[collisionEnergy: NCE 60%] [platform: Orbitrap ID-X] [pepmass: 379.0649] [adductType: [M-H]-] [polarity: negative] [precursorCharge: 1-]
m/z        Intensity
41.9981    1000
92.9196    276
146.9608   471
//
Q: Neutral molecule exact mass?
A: 380.0728
Q: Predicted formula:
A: C21H14ClFN2O2
Q: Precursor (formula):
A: C21H13ClFN2O2-
Q: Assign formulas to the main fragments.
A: 41.9981 CNO-
Q: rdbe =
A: 15
Q: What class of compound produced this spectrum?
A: Benzenoids / Fluorenes
Q: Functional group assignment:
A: amide; imide; urea; benzene ring; aryl fluoride; aryl chloride
Q: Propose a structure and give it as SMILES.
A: Fc1cccc(Cl)c1C(=O)NC(=O)NC1c2ccccc2-c2ccccc21
